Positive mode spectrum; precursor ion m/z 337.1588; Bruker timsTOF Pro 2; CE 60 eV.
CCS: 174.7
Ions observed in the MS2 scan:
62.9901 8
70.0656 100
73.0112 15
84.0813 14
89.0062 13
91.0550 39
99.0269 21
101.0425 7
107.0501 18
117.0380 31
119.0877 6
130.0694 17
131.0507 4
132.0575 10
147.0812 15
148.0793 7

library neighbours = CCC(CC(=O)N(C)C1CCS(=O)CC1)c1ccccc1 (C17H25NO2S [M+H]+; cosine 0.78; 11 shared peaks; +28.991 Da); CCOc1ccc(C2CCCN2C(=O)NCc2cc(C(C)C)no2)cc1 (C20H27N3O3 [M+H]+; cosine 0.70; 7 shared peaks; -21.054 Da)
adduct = [M+H]+
formula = C17H24N2O3S
precursor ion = C17H25N2O3S+
fragments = 117.0380 C5H9OS+; 91.0550 C7H7+; 70.0656 C4H8N+
groups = urea; benzene ring
smiles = CN(C(=O)NCC1CCOc2ccccc21)C1CCS(=O)CC1
